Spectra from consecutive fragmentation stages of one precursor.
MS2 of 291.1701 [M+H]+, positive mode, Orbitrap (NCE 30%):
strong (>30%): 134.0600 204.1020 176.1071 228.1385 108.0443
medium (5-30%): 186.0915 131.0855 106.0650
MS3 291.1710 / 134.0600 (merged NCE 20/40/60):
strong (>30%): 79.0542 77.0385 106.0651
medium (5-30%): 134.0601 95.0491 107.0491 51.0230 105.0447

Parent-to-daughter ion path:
C16H23N2O3+, minus C8H15NO2 gives C8H8NO+
1. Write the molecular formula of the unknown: C16H22N2O3
2. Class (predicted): Lipids and lipid-like molecules > Fatty Acyls > Fatty amides
3. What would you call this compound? Phthoxazolin
4. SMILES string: C(=CC=CC=C(C)C(O)C(C)(C)C(N)=O)Cc1cnco1
5. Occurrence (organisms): Streptomyces avermitilis, Streptomyces albus
